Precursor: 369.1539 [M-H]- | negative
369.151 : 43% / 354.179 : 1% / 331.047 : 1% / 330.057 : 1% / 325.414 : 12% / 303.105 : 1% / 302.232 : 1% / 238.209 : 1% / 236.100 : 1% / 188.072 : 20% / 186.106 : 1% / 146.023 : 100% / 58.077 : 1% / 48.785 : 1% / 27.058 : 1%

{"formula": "C17H21F3N4O2", "fragments": "146.023 C6H3F3N-", "smiles": "CN1CCC(N2CCC(NC(=O)c3cncc(C(F)(F)F)c3)CC2)C1=O", "instrument": "Bruker timsTOF Pro 2", "collision_energy": "stepped 20/40/60 eV", "ccs": "208.2"}
